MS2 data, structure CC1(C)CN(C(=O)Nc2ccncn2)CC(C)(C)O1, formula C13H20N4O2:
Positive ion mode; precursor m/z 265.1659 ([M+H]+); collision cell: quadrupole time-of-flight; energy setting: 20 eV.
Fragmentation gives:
	73.0655  8
	96.0560  6
	97.0400  8
	98.0607  2
	122.0352  53
	126.1282  38
	144.1386  43
	170.1180  18
	265.1666  100
